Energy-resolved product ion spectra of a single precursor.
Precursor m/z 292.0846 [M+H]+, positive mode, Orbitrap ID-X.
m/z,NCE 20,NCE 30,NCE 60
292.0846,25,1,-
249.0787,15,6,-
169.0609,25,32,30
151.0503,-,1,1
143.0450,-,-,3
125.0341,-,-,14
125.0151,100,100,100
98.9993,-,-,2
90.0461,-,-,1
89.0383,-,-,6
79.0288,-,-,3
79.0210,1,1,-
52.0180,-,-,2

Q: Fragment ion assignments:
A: 125.0341 C5H5N2O2+, 125.0151 C7H6Cl+
Q: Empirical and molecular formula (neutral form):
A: C14H14ClN3O2
Q: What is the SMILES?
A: O=C(NCc1ccc(Cl)cc1)c1cn2c(n1)COCC2
